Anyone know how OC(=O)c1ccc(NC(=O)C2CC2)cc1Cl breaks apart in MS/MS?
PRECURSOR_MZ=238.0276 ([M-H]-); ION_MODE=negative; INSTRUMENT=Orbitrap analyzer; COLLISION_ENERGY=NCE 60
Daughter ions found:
194.038 5 (C10H9ClNO-), 158.061 27 (C10H8NO-), 134.025 6 (C7H4NO2-), 126.011 34 (C6H5ClN-), 108.045 100 (C6H6NO-), 92.014 2, 90.035 30 (C6H4N-), 67.019 3 (C4H3O-), 65.998 7, 41.998 6 (CNO-), 41.003 4 (C2HO-)
